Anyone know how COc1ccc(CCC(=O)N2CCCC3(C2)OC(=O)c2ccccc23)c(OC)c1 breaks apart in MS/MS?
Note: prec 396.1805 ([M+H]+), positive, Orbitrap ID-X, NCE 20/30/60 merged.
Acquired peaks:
m/z 204.1021 (999) | 186.0912 (427) | 151.0752 (355) | 396.1811 (225) | 158.0597 (159) | 168.0806 (94) | 121.0644 (85) | 139.0750 (30).
